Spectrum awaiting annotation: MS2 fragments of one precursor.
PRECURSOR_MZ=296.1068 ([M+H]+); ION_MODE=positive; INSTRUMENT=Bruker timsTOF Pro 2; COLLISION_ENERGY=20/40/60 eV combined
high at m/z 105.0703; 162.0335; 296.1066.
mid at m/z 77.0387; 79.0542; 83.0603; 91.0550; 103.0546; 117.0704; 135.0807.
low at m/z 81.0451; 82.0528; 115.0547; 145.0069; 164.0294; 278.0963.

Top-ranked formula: C13H17N3O3S. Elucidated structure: Cn1cnc(S(=O)(=O)NCc2ccc(CCO)cc2)c1. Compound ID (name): N-{[4-(2-hydroxyethyl)phenyl]methyl}-1-methyl-1H-imidazole-4-sulfonamide.
